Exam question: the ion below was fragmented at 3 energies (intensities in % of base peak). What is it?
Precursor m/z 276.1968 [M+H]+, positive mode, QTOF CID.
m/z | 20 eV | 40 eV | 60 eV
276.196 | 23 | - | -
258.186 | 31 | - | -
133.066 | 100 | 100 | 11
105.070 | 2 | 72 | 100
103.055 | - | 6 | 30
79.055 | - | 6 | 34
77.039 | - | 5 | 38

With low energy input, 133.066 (C9H9O+) is the prominent product ion; with high energy input, 105.070 (C8H9+) is.
Q: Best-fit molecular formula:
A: C17H25NO2
Q: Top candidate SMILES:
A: CCCC1(O)CCN(C(=O)c2c(C)cccc2C)CC1
